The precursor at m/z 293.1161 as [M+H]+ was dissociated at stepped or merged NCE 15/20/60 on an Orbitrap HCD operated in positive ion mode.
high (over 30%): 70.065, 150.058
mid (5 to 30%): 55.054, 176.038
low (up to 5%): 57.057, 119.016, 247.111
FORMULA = C11H20N2O5S
SMILES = C1(N(C)C(=O)NC(C(=O)O)C(C)C)CCS(=O)(=O)C1
